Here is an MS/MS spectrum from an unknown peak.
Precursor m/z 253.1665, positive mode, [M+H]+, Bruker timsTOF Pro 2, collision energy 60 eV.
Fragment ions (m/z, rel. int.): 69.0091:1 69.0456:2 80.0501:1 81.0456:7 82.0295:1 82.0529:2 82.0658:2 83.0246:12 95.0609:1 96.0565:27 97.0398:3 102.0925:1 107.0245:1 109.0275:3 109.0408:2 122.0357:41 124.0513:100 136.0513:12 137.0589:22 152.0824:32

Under [M+H]+, neutral M equals 253.1665 - 1.0073 = 252.1592 Da.
How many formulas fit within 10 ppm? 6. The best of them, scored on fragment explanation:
C9H21FN4O3 -2.2 ppm, 87%
C12H20N4O2 +2.4 ppm, 100%
C10H25N2O3P -4.2 ppm, 81%
C7H21ClN8 +5.8 ppm, 78%
C12H20N4O2 (+2.4 ppm, RDBE 5) gives the best fit to the product ions.
Interpreting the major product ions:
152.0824 C7H10N3O+, loss of C5H11NO
136.0513 C6H6N3O+, loss of C6H15NO
124.0513 C5H6N3O+, loss of C7H15NO
122.0357 C5H4N3O+, loss of C7H17NO
96.0565 C4H6N3+, loss of C8H15NO2
83.0246 C3H3N2O+, loss of C9H18N2O
81.0456 C4H5N2+, loss of C8H16N2O2
The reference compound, CCc1cc(NC(=O)N2CCC(CO)C2)n(C)n1, has the formula C12H20N4O2.
